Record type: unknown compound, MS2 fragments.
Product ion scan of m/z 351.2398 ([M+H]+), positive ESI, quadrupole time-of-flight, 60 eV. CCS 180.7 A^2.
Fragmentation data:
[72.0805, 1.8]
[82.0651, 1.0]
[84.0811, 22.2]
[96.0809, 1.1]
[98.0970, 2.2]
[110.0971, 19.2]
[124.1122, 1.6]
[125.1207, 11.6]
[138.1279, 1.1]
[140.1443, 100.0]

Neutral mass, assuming [M+H]+: 351.2398 - 1.0073 = 350.2325 Da.
20 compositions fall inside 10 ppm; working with C18H30N4O3 (+2.1 ppm; RDBE 6).
Subformula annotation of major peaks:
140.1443 C9H18N+, loss of C9H13N3O3
125.1207 C8H15N+, loss of C10H16N3O3
110.0971 C7H12N+, loss of C11H19N3O3
84.0811 C5H10N+, loss of C13H21N3O3; tetrahydropyridinium (piperidine type)
Bond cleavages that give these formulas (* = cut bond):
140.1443 *C(C(C)C)N1CCCCC1
84.0811 *N1CCCCC1
Structure: COC1CC(c2nnc(C)o2)N(C(=O)C(C(C)C)N2CCCCC2)C1 (C18H30N4O3).
